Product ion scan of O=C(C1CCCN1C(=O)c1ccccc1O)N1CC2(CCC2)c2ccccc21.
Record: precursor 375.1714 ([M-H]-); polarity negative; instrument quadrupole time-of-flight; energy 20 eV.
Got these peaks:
Mass Abundance ion
172.076 100 C11H10NO-
158.097 68 C11H12N-
144.047 10 C9H6NO-
130.067 7 C9H8N-
216.071 6
375.167 4
